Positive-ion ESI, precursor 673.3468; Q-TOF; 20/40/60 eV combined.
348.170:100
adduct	[2M+Na]+
formula	C19H23N3O2
precursor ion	C38H46N6NaO4+
rdbe	10
